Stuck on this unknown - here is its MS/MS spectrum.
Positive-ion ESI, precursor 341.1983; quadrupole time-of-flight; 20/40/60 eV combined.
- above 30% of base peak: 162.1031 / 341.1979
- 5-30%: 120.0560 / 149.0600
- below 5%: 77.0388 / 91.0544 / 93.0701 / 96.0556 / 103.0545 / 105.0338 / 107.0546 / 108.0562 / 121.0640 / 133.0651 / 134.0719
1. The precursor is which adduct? [M+H]+
2. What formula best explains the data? C19H24N4O2
3. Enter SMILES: CN(Cc1cccc2c1OCCO2)CC1CCCN1c1cccnn1
4. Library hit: [(2,3-dihydro-1,4-benzodioxin-5-yl)methyl](methyl){[1-(pyridazin-3-yl)pyrrolidin-2-yl]methyl}amine
